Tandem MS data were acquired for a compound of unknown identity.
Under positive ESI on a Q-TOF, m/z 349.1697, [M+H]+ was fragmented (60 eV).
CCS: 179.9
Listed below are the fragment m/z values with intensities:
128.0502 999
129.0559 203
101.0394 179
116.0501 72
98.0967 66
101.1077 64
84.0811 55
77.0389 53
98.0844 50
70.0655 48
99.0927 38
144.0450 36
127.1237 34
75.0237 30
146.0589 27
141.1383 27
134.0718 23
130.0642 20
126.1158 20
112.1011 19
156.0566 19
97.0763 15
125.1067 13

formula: C17H24N4O2S
smiles: n1ccc2c(S(=O)(=O)NCC(C)N3CCN(C)CC3)cccc2c1
name: N-[2-(4-methylpiperazin-1-yl)propyl]isoquinoline-5-sulfonamide
